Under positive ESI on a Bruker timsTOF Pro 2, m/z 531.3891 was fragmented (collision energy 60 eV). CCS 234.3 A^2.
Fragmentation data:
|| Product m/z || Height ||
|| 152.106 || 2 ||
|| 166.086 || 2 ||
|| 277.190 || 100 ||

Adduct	[2M+Na]+
Formula	C14H26N2O2
Precursor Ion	C28H52N4NaO4+
Fragments	277.190 C14H26N2NaO2+
Groups	alcohol; urea
Smiles	CC(C)(O)CN(C(=O)NC1CCC1(C)C)C1CC1
Name	3-cyclopropyl-1-(2,2-dimethylcyclobutyl)-3-(2-hydroxy-2-methylpropyl)urea
